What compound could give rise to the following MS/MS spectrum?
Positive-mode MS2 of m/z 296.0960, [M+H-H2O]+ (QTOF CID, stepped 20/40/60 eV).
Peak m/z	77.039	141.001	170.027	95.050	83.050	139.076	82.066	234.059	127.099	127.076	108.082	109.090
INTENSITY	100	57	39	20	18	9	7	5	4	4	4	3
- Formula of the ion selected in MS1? C14H18NO4S+
- What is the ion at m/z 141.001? C6H5O2S+
- Based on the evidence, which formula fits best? C14H19NO5S
- Candidate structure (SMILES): O=C(O)C(CNS(=O)(=O)c1ccccc1)C1CCOCC1
